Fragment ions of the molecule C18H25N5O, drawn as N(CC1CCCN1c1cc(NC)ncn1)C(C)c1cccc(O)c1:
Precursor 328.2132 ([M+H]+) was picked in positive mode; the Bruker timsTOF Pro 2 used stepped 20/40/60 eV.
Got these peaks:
77.039:7.5,81.045:7.6,91.055:4.4,93.070:3.7,103.055:6.8,121.065:17.5,137.083:4.5,149.082:3.2,153.071:5.2,163.098:8.3,191.130:100.0,208.156:13.1,328.214:39.5
Collision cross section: 180.3
